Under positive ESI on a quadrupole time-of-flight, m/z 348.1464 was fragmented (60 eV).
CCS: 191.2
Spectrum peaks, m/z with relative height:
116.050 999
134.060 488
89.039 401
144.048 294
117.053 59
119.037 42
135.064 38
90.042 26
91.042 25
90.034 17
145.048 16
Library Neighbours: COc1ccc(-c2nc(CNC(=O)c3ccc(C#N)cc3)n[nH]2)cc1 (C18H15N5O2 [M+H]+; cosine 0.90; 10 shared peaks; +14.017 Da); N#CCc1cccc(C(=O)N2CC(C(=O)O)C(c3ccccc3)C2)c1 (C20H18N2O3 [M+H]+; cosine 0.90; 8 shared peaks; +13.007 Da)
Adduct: [M+H]+
Candidate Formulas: C13H22ClF4N3O (+1.1 ppm), C10H19FN9O2P (+2.3 ppm), C19H17N5O2 (+2.6 ppm), C14H23FN3O4P (-5.5 ppm); 63 CHNOPSFCl formulas within 10 ppm
Formula: C19H17N5O2
Fragments: 134.060 C8H8NO+; 116.050 C8H6N+; 89.039 C7H5+
Smiles: COc1ccc(-c2nc(CNC(=O)c3cccc(CC#N)c3)n[nH]2)cc1
Name: 3-(cyanomethyl)-N-{[5-(4-methoxyphenyl)-1H-1,2,4-triazol-3-yl]methyl}benzamide
